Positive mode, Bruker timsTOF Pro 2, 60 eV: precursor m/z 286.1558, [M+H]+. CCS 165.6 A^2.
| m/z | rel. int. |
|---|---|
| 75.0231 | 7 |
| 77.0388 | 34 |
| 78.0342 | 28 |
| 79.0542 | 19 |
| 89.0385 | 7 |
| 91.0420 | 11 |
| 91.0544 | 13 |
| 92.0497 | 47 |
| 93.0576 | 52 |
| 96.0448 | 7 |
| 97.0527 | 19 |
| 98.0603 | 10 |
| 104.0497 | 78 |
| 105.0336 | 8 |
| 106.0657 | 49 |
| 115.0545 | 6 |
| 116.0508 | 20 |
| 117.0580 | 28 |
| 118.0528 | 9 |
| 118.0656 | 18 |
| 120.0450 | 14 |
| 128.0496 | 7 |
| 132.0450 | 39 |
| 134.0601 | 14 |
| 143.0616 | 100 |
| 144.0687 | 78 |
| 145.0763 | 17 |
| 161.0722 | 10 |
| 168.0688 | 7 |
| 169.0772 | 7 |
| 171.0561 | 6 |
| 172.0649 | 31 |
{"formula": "C16H19N3O2", "rdbe": "9", "name": "N-[(5-methyl-1,2-oxazol-3-yl)methyl]-3-(pyrrolidine-1-carbonyl)aniline", "smiles": "Cc1cc(CNc2cccc(C(=O)N3CCCC3)c2)no1"}
